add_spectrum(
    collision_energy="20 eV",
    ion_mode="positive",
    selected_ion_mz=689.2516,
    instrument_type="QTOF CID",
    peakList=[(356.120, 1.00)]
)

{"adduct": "[2M+Na]+", "formula": "C14H18F3N3O3", "precursor_ion": "C28H36F6N6NaO6+"}
